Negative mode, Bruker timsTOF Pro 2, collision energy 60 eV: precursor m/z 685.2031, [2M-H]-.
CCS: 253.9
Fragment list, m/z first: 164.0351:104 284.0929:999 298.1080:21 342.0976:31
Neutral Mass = 343.1056
Formula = C18H17NO6
Fragments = 342.0976 C18H16NO6-; 284.0929 C16H14NO4-; 164.0351 C8H6NO3-
Smiles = O=C(O)COc1ccc(CCNC(=O)c2ccc3c(c2)OCO3)cc1
